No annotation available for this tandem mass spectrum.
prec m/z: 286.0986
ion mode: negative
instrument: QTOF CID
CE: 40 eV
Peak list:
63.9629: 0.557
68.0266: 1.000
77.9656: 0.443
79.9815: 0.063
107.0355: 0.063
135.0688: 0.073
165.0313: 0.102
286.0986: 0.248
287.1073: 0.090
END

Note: [M-H]- assumed; M = 286.0986 + 1.0073 = 287.1059 Da.
Accurate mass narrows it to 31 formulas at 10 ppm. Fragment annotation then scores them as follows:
C7H18FN5O4S -1.7 ppm, 96%
C10H17N5O3S +2.3 ppm, 96%
C8H22N3O4PS -3.4 ppm, 92%
Equal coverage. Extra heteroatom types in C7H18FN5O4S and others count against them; C10H17N5O3S stands (+2.3 ppm, RDBE 5).
What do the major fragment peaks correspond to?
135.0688 C6H7N4-, loss of C4H9NO3S
107.0355 C4H3N4-, loss of C6H13NO3S
79.9815 H2NO2S-, loss of C10H14N4O
77.9656 NO2S-, loss of C10H16N4O
68.0266 C2H2N3-, loss of C8H14N2O3S
63.9629 O2S-, loss of C10H16N5O
Fragment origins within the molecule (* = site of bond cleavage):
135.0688 *NC1CCCn2ncnc21
79.9815 *NS(*)(=O)=O
77.9656 *NS(*)(=O)=O
68.0266 *c1ncnn1*
Assigned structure O=S(=O)(NC1CCCn2ncnc21)N1CCOCC1; molecular formula C10H17N5O3S.
